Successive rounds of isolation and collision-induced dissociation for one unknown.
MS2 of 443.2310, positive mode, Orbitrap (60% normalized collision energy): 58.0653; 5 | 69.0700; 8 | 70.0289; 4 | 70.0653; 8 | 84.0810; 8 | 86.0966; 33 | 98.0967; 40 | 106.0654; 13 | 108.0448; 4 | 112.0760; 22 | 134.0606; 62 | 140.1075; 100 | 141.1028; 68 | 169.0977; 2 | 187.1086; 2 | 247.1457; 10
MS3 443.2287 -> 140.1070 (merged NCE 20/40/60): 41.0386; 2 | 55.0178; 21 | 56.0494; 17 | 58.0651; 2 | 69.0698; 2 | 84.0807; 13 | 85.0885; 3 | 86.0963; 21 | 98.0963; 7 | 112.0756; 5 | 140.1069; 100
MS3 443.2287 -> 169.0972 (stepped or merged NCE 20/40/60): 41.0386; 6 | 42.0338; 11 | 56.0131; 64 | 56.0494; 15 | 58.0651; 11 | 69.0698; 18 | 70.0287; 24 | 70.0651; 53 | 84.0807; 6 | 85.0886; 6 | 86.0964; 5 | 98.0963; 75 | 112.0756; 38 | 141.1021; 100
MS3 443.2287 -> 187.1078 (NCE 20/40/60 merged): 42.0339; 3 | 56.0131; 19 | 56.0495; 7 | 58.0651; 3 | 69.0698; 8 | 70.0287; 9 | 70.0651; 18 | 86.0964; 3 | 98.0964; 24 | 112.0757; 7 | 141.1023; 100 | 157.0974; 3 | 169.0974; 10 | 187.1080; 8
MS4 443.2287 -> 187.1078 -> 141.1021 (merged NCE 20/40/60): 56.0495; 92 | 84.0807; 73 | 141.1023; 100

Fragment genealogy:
C23H31N4O5+ -(C15H17N3O4)-> C8H14NO+
C23H31N4O5+ -(C15H18N2O3)-> C8H13N2O2+
adduct: [M+H]+
formula: C23H30N4O5
smiles: CCC1(CC)NC(=O)N(CC(=O)N2CC(C(=O)N3CCCCC3)Oc3ccccc32)C1=O
